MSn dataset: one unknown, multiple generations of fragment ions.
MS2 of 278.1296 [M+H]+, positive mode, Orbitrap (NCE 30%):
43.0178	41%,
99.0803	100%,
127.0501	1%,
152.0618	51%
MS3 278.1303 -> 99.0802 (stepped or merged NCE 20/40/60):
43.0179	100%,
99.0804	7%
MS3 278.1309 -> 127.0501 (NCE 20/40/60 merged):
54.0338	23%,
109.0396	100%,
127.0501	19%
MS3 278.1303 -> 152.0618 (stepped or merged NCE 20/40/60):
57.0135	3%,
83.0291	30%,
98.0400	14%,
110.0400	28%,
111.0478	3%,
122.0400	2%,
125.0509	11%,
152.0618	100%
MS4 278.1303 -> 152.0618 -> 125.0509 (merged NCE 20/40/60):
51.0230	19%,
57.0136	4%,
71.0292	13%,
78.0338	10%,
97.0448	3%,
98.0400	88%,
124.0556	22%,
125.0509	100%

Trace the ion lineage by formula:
C14H17FN3O2+ -(C8H6FN3O)-> C6H11O+
C14H17FN3O2+ -(C7H10O2)-> C7H7FN3+ -(CHN)-> C6H6FN2+
1. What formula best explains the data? C14H16FN3O2
2. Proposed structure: CC1CC(C)C(C(=O)Nc2n[nH]c3cc(F)ccc23)O1
